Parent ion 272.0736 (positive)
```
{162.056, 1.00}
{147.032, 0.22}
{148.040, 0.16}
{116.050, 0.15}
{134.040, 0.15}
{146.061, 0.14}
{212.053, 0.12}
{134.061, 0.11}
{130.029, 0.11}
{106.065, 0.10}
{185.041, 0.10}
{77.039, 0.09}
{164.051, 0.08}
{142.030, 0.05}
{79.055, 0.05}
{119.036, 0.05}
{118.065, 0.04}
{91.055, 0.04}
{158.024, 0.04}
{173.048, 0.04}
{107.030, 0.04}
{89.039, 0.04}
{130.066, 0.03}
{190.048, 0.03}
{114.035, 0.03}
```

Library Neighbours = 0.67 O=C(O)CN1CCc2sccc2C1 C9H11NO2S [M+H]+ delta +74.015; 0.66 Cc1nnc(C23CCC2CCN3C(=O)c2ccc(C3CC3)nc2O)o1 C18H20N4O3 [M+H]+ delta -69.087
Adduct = [M+H]+
Candidate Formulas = C7H17N3O4S2 (+1.0 ppm), C13H7F2N5 (-2.3 ppm), C12H11F2NO4 (+2.6 ppm), C8H16ClFN3O2P (+3.9 ppm); 29 CHNOPSFCl formulas within 10 ppm
Formula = C12H11F2NO4
Smiles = COC(=O)c1cc2c(OC(F)F)c(OC)ccc2[nH]1
Instrument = Bruker timsTOF Pro 2
Collision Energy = 40 eV
Ccs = 153.9
